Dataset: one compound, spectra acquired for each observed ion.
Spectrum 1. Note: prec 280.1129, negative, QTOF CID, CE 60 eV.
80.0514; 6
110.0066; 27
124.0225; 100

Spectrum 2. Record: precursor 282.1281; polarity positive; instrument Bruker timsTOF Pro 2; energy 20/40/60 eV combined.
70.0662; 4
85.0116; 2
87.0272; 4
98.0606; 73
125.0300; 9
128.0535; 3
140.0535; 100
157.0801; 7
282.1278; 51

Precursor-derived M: 281.1202 from 280.1129 as [M-H]-, 281.1208 from 282.1281 as [M+H]+.
1. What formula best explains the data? C13H19N3O2S
2. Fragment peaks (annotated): from the [M-H]- precursor, 124.0225 C6H6NS-; 110.0066 C5H4NS-; 80.0514 C5H6N-
3. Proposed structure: CCc1cnc(CCNC(=O)C2CCC(=O)N2C)s1
